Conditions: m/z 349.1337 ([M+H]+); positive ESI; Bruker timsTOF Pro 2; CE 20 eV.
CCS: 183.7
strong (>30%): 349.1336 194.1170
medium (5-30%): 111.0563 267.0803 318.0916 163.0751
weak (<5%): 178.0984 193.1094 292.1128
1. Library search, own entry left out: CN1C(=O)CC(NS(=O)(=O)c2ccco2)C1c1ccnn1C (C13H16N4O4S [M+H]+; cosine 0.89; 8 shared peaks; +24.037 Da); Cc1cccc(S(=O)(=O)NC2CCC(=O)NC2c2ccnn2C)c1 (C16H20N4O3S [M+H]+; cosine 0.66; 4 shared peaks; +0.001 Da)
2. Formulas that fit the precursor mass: C24H16N2O (+0.5 ppm), C11H23F2N2O6P (+0.7 ppm), C16H20N4O3S (+2.3 ppm); 86 CHNOPSFCl formulas within 10 ppm
3. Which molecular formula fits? C16H20N4O3S
4. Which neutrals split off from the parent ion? CH5N (methylamine) to 318.0916
5. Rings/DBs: 9
6. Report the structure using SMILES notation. c1(C2C(NS(=O)(=O)c3cccc(C)c3)CC(=O)N2C)ccnn1C
